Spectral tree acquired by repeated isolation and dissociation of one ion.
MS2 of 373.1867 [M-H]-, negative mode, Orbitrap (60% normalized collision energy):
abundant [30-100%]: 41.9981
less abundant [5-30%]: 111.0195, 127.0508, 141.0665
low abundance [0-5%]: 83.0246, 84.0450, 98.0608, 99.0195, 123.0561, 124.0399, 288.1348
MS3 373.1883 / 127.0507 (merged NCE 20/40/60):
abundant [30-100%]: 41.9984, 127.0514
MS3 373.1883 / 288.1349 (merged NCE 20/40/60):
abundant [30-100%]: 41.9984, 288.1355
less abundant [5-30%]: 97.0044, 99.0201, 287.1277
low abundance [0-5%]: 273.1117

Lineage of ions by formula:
C19H25N4O4-, minus C14H18N2O2 gives C5H7N2O2-
C19H25N4O4-, minus C4H7NO gives C15H18N3O3-
1. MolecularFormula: C19H26N4O4
2. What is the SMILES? COc1ccccc1N1CCC(NC(=O)CN2C(=O)NC(C)(C)C2=O)CC1
